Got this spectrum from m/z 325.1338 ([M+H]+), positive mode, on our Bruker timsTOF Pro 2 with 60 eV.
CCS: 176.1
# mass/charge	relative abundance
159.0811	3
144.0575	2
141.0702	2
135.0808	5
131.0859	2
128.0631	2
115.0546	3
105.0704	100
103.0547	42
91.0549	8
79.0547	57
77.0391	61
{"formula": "C14H20N4O3S", "fragments": "105.0704 C8H9+; 103.0547 C8H7+; 91.0549 C7H7+; 79.0547 C6H7+; 77.0391 C6H5+", "diagnostic_ions": "91.0549 = benzyl/tropylium; 77.0391 = phenyl", "smiles": "c1(Cn2nnc(C(C)(C)S(C)(=O)=O)n2)cccc(OC)c1C"}
